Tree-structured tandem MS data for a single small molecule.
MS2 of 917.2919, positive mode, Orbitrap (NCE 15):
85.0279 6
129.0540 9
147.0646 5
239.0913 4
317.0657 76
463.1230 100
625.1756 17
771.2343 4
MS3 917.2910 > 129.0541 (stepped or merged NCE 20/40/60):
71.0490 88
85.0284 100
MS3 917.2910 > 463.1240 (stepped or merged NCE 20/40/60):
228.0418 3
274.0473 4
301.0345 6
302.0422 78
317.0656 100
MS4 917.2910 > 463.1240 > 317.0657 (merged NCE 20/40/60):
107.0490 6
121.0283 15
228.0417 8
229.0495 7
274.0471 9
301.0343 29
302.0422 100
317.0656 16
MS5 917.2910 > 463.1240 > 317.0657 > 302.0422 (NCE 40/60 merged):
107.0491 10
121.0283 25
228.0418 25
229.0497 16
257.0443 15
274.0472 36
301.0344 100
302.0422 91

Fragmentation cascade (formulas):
C40H53O24+ -(C34H44O21)-> C6H9O3+
C40H53O24+ -(C18H30O13)-> C22H23O11+
Question: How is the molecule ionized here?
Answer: [M+H]+
Question: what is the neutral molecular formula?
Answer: C40H52O24
Question: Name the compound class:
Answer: Flavonoids / Flavonoid glycosides
Question: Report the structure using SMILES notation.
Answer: COc1c(OC2OC(C)C(O)C(O)C2O)cc2oc(-c3ccc(O)cc3)c(OC3OC(COC4OC(C)C(O)C(O)C4O)C(O)C(O)C3OC3OC(C)C(O)C(O)C3O)c(=O)c2c1O
